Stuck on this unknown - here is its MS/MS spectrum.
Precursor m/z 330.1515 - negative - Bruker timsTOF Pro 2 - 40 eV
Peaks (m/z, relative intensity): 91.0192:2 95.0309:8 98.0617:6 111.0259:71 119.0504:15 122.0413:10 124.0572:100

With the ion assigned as [M-H]-, the free molecule has mass 330.1515 + 1.0073 = 331.1588.
Of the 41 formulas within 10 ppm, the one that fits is C19H22FNO3 (+1.2 ppm, RDBE 9).
Major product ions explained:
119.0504 C8H7O-, loss of C11H14FNO2
111.0259 C6H4FO-, loss of C13H17NO2
98.0617 C5H8NO-, loss of C14H13FO2
95.0309 C6H4F-, loss of C13H17NO3
Q: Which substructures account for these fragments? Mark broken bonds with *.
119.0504 *CCc1ccccc1O
111.0259 *Oc1ccc(F)cc1
98.0617 *N(C)C(=O)C(*)(C)C
95.0309 *c1ccc(F)cc1
In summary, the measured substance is CN(CCc1ccccc1O)C(=O)C(C)(C)Oc1ccc(F)cc1, of composition C19H22FNO3.
